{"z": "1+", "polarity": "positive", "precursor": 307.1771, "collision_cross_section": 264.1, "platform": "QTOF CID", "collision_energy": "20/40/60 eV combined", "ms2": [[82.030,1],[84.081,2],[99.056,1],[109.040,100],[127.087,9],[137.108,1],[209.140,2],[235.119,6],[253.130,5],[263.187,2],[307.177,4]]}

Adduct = [M+H]+
Neutral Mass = 306.1692
Diagnostic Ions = 84.081 = tetrahydropyridinium (piperidine type)
Formula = C15H22N4O3
Smiles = Cn1cc(C(=O)NC2CCN(C(=O)OCC3CC3)CC2)cn1
